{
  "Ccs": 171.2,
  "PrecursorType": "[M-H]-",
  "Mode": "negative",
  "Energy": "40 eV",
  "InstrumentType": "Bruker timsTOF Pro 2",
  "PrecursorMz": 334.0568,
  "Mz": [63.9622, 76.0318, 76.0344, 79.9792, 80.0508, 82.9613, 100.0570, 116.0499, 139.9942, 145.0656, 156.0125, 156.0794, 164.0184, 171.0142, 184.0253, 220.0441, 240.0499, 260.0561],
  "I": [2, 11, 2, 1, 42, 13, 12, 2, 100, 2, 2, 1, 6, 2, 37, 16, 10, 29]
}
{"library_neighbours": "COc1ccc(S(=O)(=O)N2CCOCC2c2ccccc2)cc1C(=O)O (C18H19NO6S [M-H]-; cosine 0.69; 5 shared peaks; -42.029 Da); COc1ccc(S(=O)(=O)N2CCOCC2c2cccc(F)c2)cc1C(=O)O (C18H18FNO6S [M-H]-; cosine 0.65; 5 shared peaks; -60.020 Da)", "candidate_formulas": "C13H15F2NO5S (+0.5 ppm), C9H20ClFN3O3PS (+1.6 ppm), C15H12F2N3O2P (+1.7 ppm), C15H17Cl2F2NO (-4.3 ppm), C11H14F5NO3S (+7.8 ppm); 84 CHNOPSFCl formulas within 10 ppm", "formula": "C13H15F2NO5S", "precursor_ion": "C13H14F2NO5S-", "groups": "carboxylic acid; methoxy; sulfonamide; benzene ring", "smiles": "COc1ccc(S(=O)(=O)NC2(C)CC(F)(F)C2)cc1C(=O)O"}
